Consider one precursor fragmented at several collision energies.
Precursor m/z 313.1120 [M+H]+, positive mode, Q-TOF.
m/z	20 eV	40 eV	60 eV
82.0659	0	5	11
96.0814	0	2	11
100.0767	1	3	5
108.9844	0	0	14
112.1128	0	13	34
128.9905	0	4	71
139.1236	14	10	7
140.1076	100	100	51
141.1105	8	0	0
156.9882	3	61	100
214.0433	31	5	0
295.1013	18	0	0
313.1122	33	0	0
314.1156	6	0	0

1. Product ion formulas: 295.1013 C15H17ClFN2O+; 214.0433 C10H10ClFNO+; 140.1076 C8H14NO+; 139.1236 C8H15N2+; 128.9905 C6H3ClF+; 112.1128 C7H14N+; 108.9844 C6H2Cl+; 96.0814 C6H10N+
2. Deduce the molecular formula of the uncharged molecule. C15H18ClFN2O2
3. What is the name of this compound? 2-chloro-3-fluoro-N-[2-(2-oxopiperidin-1-yl)propyl]benzamide
4. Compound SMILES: CC(CNC(=O)c1cccc(F)c1Cl)N1CCCCC1=O
